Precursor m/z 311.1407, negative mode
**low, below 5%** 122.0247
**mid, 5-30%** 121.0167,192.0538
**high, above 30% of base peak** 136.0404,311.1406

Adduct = [M-H]-
Neutral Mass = 312.1474
Formula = C18H20N2O3
Fragments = 192.0538 C9H8N2O3-, 136.0404 C7H6NO2-, 121.0167 C6H3NO2-
Groups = ester, amide, methoxy, benzene ring, pyridine
Smiles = COC(=O)c1cc(C(=O)NCC(C)c2cccc(C)c2)ccn1
Instrument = Bruker timsTOF Pro 2
Collision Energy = 20 eV
Ccs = 184.9
